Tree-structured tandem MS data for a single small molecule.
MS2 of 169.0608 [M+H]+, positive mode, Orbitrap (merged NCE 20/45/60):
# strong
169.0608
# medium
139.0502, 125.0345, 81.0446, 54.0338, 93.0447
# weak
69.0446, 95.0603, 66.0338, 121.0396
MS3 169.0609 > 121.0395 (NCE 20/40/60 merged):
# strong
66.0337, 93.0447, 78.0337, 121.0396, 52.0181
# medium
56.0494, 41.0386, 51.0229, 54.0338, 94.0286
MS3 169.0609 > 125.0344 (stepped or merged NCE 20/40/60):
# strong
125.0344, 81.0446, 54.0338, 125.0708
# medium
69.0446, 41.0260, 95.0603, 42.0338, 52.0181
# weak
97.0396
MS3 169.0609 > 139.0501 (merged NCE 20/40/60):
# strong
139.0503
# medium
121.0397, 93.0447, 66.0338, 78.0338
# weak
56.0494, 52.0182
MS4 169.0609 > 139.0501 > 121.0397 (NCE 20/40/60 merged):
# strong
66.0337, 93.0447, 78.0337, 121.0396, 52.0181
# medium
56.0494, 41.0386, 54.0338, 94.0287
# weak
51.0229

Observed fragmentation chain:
C7H9N2O3+ -(CH4O2)-> C6H5N2O+
C7H9N2O3+ -(C2H4O)-> C5H5N2O2+
C7H9N2O3+ -(CH2O)-> C6H7N2O2+ -(H2O)-> C6H5N2O+
FORMULA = C7H8N2O3
SMILES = O=C(O)c1cnc2n1CCOC2
